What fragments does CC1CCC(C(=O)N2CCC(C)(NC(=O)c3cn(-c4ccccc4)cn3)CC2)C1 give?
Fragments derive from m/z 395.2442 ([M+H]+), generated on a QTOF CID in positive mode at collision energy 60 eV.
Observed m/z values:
81.0708, 5
83.0864, 29
98.0971, 7
111.0813, 2
116.0502, 7
128.1078, 2
143.0609, 3
171.0560, 100
CCS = 197.9
